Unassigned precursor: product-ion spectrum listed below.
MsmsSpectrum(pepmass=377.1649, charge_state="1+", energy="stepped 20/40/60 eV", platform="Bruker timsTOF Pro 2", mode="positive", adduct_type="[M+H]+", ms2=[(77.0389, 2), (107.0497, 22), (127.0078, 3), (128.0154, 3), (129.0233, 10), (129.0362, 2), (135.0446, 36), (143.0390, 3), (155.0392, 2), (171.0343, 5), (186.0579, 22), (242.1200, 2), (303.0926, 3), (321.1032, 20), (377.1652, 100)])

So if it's [M+H]+, the molecule itself is 377.1649 - 1.0073 = 376.1576 Da.
Mass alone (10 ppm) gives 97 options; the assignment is C18H24N4O3S, error +1.9 ppm, RDBE 9.
Fragments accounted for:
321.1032 C14H17N4O3S+, loss of butene (C4H8)
303.0926 C14H15N4O2S+, loss of C4H10O
135.0446 C8H7O2+, loss of C10H18N4OS
107.0497 C7H7O+, loss of C11H18N4O2S
Substructures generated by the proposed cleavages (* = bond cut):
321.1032 *n1c(SCc2ccc(C(=O)O)cc2)nnc1N1CCOCC1
135.0446 *Cc1ccc(C(=O)O)cc1
107.0497 *C(=O)c1ccc(*)cc1
Correct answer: C1COCCN1c1nnc(SCc2ccc(C(=O)O)cc2)n1CC(C)C with formula C18H24N4O3S
